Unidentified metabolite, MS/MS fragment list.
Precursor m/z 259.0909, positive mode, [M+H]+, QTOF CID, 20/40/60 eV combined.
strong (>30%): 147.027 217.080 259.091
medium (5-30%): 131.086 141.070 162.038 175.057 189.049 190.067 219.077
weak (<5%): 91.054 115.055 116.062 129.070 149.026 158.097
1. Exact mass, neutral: 258.0827
2. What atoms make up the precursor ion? C14H15N2OS+
3. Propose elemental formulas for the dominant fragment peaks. 217.080 C12H13N2S+, 189.049 C10H9N2S+, 115.055 C9H7+, 91.054 C7H7+
4. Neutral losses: C2H2O (ketene) to 217.080
5. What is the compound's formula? C14H14N2OS
6. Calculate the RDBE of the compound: 9
7. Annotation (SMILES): CC(=O)Nc1nc(-c2ccc3c(c2)CCC3)cs1
